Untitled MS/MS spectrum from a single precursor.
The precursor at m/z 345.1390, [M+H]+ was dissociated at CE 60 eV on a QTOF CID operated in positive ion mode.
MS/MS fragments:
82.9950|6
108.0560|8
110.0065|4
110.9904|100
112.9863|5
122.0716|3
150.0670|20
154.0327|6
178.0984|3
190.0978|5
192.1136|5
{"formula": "C17H20N4O2S", "smiles": "n1ccc(C2CN(C(=O)c3cccs3)CCO2)nc1N1CCCC1"}
